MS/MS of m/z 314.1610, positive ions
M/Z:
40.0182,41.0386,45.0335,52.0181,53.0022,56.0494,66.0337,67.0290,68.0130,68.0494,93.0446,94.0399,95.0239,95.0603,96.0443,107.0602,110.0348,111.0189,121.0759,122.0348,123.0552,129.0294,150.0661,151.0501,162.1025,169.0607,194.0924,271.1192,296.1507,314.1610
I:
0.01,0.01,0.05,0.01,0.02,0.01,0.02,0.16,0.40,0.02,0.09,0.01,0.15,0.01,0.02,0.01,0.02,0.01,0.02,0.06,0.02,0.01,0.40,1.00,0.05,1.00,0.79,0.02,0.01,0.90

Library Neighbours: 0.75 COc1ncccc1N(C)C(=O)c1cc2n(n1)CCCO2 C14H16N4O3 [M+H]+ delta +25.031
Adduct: [M+H]+
Neutral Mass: 313.1539
Formula: C16H19N5O2
Fragments: 194.0924 C9H12N3O2+; 151.0501 C7H7N2O2+; 68.0130 C3H2NO+
Smiles: O=C(c1cc2n(n1)CCCO2)N1CCN(c2ccccn2)CC1
Instrument: Orbitrap ID-X, MSn scans merged into one pseudo-MS2
Collision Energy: merged NCE 20/30/40/60
